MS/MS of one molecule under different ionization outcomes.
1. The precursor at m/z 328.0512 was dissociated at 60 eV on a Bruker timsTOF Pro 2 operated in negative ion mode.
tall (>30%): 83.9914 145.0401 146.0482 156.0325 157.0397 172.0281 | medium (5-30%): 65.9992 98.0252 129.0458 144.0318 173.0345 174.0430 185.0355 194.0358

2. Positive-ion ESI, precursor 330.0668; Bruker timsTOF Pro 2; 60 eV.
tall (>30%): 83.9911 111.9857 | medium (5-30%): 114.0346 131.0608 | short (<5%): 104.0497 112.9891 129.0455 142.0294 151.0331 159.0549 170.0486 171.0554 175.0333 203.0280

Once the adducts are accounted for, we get 329.0585 from 328.0512 as [M-H]-; 329.0595 from 330.0668 as [M+H]+.
formula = C14H11N5O3S
fragments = from the [M-H]- precursor, 185.0355 C10H5N2O2-, 173.0345 C9H5N2O2-, 129.0458 C8H5N2-, 83.9914 C3H2NS-
smiles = COC(=O)c1cn(-c2cccc(NC(=O)c3cscn3)c2)nn1
